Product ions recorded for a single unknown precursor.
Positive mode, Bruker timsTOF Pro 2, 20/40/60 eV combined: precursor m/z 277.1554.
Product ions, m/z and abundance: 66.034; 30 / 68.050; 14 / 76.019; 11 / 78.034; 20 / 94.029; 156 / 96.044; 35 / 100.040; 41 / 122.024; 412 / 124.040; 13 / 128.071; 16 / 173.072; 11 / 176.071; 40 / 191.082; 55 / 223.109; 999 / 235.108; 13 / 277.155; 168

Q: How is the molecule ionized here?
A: [M+H]+
Q: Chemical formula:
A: C15H20N2O3
Q: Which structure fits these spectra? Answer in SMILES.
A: COC1CCN(C(=O)c2ccnc(OC3CCC3)c2)C1
